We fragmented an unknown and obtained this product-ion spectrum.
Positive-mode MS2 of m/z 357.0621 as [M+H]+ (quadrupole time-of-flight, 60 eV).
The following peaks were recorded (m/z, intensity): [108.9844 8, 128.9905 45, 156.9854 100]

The [M+H]+ assignment implies a neutral mass of 357.0621 - 1.0073 = 356.0548 Da.
Mass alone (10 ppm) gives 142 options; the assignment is C16H12ClF3N2O2, error +2.5 ppm, RDBE 10.
Product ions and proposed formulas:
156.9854 C7H3ClFO+, loss of C9H10F2N2O
108.9844 C6H2Cl+, loss of C10H11F3N2O2
Substructure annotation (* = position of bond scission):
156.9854 *C(=O)c1ccc(Cl)cc1F
108.9844 *c1ccc(Cl)cc1*
Spectrum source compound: CNC(=O)C(NC(=O)c1ccc(Cl)cc1F)c1ccc(F)c(F)c1, C16H12ClF3N2O2.
